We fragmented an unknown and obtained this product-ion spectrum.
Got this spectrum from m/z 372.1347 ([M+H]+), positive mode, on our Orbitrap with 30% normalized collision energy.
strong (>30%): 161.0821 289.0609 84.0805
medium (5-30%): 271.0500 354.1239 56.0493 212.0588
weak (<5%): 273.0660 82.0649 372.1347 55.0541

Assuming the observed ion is [M+H]+, M is 372.1347 - 1.0073 = 371.1274 Da.
Accurate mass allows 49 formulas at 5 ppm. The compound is C17H18ClN7O (+3.5 ppm, 12 rings plus double bonds).
How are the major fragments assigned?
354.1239 C17H17ClN7+, loss of water (H2O)
289.0609 C12H10ClN6O+, loss of C5H9N
273.0660 C12H10ClN6+, loss of C5H9NO
271.0500 C12H8ClN6+, loss of C5H11NO
212.0588 C9H11ClN3O+, loss of C8H8N4
161.0821 C8H9N4+, loss of C9H10ClN3O
84.0805 C5H10N+, loss of C12H9ClN6O; tetrahydropyridinium (piperidine type)
82.0649 C5H8N+, loss of C12H11ClN6O
56.0493 C3H6N+, loss of C14H13ClN6O
Explained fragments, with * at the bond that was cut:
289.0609 *n1cc(Cl)c(C(=O)Nc2cn[nH]c2-c2ccccn2)n1
212.0588 *C(=O)c1nn(C2CCNCC2)cc1Cl
161.0821 *Nc1cn[nH]c1-c1ccccn1
84.0805 *C1CCNCC1
ID: O=C(Nc1cn[nH]c1-c1ccccn1)c1nn(C2CCNCC2)cc1Cl  FORMULA: C17H18ClN7O
Any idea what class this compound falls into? Organic acids and derivatives > Carboxylic acids and derivatives > Carboxylic acid derivatives
